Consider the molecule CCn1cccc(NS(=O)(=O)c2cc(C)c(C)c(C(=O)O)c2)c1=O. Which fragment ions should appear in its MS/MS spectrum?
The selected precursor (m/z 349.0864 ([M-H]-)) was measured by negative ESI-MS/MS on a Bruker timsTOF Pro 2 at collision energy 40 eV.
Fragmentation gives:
# +++ > 30 %
137.072; 169.033
# ++ 5–30 %
108.033; 305.097
# + ≤ 5 %
63.962; 105.071; 168.025; 212.096
